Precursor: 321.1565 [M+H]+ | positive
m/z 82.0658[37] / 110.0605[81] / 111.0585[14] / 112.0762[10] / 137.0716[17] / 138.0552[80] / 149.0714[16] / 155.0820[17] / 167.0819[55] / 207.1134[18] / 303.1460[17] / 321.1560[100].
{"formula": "C15H20N4O4", "precursor_ion": "C15H21N4O4+", "smiles": "CCc1nc(C)c(C(=O)NC2COCC2Oc2cnn(C)c2)o1", "instrument": "Bruker timsTOF Pro 2", "collision_energy": "20/40/60 eV combined", "ccs": "176.4"}
